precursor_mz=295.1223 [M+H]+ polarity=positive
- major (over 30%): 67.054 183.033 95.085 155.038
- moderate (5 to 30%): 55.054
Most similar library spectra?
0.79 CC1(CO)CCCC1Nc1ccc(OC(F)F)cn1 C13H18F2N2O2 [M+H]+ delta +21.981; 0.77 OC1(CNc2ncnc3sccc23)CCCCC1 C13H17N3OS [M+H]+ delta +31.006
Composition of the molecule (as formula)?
C13H18N4O2S
Give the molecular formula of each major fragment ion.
183.033 C6H7N4OS+, 155.038 C5H7N4S+, 95.085 C7H11+, 67.054 C5H7+, 55.054 C4H7+
Give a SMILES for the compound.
CC1CC(Nc2ncc3c(n2)SCC(=O)N3)CCC1O
MS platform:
Orbitrap ID-X
Which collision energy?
NCE 60%
